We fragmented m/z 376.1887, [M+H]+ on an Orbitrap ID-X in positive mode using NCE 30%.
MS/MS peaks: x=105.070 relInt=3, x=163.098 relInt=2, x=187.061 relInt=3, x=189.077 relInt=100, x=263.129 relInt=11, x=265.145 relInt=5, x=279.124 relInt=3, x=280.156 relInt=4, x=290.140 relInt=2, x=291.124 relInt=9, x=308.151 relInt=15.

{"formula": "C20H21N7O", "smiles": "Cn1cc(-c2nn(C)cc2C(=O)NCc2cccc(Cn3cccn3)c2)cn1"}
